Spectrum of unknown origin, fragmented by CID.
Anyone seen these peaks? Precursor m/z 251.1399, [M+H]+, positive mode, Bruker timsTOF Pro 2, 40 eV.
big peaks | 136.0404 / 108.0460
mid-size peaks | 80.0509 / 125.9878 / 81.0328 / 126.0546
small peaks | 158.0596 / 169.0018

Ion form [M+H]+; neutral M computed as 251.1399 - 1.0073 = 250.1326.
With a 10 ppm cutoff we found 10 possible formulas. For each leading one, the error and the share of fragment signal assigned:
C10H19FN2O4 -1.0 ppm, 29%
C13H18N2O3 +3.5 ppm, 93%
C8H19ClN6O +6.9 ppm, 60%
C7H19N6O2P +7.6 ppm, 17%
On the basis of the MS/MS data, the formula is C13H18N2O3 (+3.5 ppm; 6 rings and double bonds).
Key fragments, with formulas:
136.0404 C7H6NO2+, loss of C6H13NO
126.0546 C6H8NO2+, loss of C7H11NO
108.0460 C6H6NO+, loss of C7H13NO2
81.0328 C5H5O+, loss of C8H14N2O2
80.0509 C5H6N+, loss of C8H13NO3
Annotated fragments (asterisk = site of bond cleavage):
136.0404 *C(=O)c1ccc(C)[nH]c1=O
126.0546 *OCCN(C(*)=O)C1CC1
108.0460 *c1ccc(C)[nH]c1=O
80.0509 *CCN(*)C1CC1
Answer: C13H18N2O3, COCCN(C(=O)c1ccc(C)[nH]c1=O)C1CC1
Alternative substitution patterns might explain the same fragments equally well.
